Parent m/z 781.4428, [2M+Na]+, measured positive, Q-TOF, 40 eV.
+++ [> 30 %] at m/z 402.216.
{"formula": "C23H29N3O2"}
